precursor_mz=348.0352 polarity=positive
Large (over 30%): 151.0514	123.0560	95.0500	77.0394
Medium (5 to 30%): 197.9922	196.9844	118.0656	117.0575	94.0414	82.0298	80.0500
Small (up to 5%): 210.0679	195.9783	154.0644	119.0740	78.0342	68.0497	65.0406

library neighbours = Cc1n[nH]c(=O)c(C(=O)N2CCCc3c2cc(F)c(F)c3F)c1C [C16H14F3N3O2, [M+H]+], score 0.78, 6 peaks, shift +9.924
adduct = [M+H]+
formula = C15H14BrN3O2
precursor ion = C15H15BrN3O2+
groups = amide; benzene ring; aryl bromide
smiles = c1c(Br)ccc2c1N(C(=O)c1c(C)c(C)n[nH]c1=O)CC2
instrument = Bruker timsTOF Pro 2
collision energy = 60 eV
ccs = 164.5
